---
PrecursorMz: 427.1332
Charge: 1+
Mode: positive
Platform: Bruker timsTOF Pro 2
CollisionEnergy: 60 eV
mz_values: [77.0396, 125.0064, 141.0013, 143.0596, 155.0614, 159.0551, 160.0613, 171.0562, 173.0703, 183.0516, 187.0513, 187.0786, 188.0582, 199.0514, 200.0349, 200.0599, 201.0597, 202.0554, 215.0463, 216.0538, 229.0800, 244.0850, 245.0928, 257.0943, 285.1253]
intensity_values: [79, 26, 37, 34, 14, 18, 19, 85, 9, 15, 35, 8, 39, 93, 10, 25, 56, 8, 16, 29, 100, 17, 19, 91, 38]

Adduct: [M+H]+
Neutral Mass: 426.1249
Precursor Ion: C22H23N2O5S+
Fragments: 199.0514 C11H7N2O2+, 187.0513 C10H7N2O2+, 171.0562 C10H7N2O+, 141.0013 C6H5O2S+, 77.0396 C6H5+
Diagnostic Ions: 77.0396 = phenyl
Formula: C22H22N2O5S
Rdbe: 13
Groups: sulfone; benzene ring
Smiles: O=c1ccc(-c2ccc3c(c2)OCCCO3)nn1CCCS(=O)(=O)c1ccccc1
Name: 2-[3-(benzenesulfonyl)propyl]-6-(3,4-dihydro-2H-1,5-benzodioxepin-7-yl)-2,3-dihydropyridazin-3-one
